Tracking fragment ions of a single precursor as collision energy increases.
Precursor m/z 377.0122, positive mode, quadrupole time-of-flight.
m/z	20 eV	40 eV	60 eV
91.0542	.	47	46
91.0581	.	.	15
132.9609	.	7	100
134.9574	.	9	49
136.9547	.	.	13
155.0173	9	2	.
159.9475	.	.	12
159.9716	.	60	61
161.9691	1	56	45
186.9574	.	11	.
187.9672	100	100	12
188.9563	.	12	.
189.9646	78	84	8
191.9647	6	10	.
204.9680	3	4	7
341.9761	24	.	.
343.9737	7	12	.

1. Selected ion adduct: [M+NH4]+
2. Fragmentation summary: 341.9761 C14H10Cl2NO3S+, 187.9672 C7H4Cl2NO+, 159.9716 C6H4Cl2N+, 91.0542 C7H7+
3. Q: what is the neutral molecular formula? C14H11Cl2NO4S
4. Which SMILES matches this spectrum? Cc1ccccc1S(=O)(=O)Nc1cc(Cl)c(Cl)c(C(=O)O)c1
